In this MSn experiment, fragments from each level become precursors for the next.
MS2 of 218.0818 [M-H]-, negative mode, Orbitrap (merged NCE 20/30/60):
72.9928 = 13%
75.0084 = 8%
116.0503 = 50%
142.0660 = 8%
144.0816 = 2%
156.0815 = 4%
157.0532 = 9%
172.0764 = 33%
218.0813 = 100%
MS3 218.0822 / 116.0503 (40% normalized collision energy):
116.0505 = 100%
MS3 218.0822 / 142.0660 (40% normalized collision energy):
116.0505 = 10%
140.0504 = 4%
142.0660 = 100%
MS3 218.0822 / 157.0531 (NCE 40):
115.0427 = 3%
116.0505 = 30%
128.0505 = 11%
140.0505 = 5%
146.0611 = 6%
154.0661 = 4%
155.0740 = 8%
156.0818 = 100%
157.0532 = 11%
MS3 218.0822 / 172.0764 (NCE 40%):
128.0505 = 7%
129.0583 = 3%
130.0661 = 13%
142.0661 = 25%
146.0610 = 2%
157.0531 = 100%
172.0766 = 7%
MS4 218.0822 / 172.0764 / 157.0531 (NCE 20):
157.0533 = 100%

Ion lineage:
C12H12NO3-, minus C4H6O3 gives C8H6N-
C12H12NO3-, minus C2H4O3 gives C10H8N-
C12H12NO3-, minus C2H5O2 gives C10H7NO-
C12H12NO3-, minus CH2O2 gives C11H10NO-, minus CH3 gives C10H7NO-
Formula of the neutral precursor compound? C12H13NO3
Connectivity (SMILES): CC(c1c[nH]c2ccccc12)C(O)C(=O)O
